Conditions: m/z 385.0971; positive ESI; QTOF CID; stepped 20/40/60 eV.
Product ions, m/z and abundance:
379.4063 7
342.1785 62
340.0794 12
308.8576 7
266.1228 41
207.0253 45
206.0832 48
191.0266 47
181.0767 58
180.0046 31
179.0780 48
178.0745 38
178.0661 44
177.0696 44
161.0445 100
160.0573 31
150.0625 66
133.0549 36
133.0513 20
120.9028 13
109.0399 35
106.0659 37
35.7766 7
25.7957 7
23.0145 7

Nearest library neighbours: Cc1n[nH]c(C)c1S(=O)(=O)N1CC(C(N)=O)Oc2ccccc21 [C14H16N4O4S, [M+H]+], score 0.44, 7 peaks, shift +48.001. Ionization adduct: [M+H]+. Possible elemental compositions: C18H16N4O4S (+1.6 ppm), C24H17O3P (-4.4 ppm), C15H18Cl2N6O2 (+7.8 ppm); 178 CHNOPSFCl formulas within 10 ppm. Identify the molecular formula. C18H16N4O4S. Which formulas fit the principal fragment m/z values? 340.0794 C17H14N3O3S+, 178.0745 C9H10N2O2+, 106.0659 C7H8N+. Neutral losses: CH3NO (formamide (or NH3 + CO)) to 340.0794. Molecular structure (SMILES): NC(=O)C1CN(S(=O)(=O)c2cnn(-c3ccccc3)c2)c2ccccc2O1.
